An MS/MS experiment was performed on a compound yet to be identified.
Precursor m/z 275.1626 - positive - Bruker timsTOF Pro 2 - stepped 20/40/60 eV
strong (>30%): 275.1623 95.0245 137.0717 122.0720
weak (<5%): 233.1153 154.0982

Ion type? [M+H]+
Calculate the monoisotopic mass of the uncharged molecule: 274.1542
PRECURSOR_FORMULA: C13H19N6O+
MS2 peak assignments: 233.1153 C10H13N6O+; 137.0717 C7H9N2O+; 122.0720 C6H8N3+; 95.0245 C4H3N2O+
What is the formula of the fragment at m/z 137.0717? C7H9N2O+
In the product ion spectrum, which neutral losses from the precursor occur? C3H6 (propene) to 233.1153
State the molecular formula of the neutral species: C13H18N6O
Unsaturation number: 8
Groups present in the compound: amide, pyrazole
Translate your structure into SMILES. CCCn1nccc1C(=O)NC1CCCn2ncnc21
